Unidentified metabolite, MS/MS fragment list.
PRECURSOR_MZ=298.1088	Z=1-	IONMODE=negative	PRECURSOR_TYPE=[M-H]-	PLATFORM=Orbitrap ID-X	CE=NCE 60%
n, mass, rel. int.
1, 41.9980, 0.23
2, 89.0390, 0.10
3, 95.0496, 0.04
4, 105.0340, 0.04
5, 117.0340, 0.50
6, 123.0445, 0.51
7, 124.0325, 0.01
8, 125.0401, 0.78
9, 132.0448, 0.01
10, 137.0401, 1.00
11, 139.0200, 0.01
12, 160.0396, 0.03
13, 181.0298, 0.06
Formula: C14H18FNO5
Smiles: CC(C)(C)OC(=O)NC(Cc1ccc(O)c(F)c1)C(=O)O
Name: N-Boc-3-Fluoro-L-tyrosine
